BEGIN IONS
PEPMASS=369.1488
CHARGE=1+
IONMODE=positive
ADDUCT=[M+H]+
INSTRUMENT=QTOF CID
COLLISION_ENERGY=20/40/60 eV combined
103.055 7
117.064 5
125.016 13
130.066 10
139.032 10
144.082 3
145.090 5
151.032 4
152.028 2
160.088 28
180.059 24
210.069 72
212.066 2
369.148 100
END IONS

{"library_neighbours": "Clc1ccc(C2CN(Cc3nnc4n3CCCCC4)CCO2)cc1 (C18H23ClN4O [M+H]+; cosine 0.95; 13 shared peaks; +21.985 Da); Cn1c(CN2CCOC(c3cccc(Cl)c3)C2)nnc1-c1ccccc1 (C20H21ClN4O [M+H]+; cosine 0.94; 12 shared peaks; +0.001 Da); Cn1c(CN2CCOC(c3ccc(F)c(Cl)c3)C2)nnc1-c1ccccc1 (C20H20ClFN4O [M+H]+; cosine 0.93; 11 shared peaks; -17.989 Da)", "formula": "C20H21ClN4O", "fragments": "210.069 C11H13ClNO+; 180.059 C10H11ClN+; 125.016 C7H6Cl+", "rdbe": "12", "smiles": "Cn1c(CN2CCOC(c3ccc(Cl)cc3)C2)nnc1-c1ccccc1"}
